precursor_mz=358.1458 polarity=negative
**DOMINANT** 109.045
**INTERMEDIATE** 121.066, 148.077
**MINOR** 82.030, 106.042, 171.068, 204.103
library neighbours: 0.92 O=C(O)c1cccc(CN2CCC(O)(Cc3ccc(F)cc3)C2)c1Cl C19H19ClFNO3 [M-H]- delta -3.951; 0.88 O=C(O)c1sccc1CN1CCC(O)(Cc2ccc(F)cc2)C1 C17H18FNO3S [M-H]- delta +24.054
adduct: [M-H]-
neutral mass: 359.1533
formula: C20H22FNO4
smiles: C1CN(C(C(=O)O)c2cccc(OC)c2)CC1(O)Cc1ccc(F)cc1
instrument: Bruker timsTOF Pro 2
collision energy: 40 eV
ccs: 259.2
